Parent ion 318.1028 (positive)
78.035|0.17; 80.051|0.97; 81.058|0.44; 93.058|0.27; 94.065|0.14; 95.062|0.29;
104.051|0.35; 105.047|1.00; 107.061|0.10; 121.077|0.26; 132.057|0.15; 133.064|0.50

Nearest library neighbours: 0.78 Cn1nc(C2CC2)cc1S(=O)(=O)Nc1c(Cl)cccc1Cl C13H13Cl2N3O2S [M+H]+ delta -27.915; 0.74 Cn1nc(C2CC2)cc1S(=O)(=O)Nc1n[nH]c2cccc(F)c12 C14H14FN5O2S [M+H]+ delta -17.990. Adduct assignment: [M+H]+. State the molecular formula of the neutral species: C14H15N5O2S. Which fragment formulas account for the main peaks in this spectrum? 132.057 C7H6N3+; 121.077 C7H9N2+; 107.061 C6H7N2+; 104.051 C7H6N+; 95.062 C5H7N2+; 93.058 C6H7N+; 78.035 C5H4N+. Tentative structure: Cn1nc(C2CC2)cc1S(=O)(=O)Nc1cccc2[nH]ncc12. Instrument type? Bruker timsTOF Pro 2. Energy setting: 60 eV. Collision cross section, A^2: 169.2.
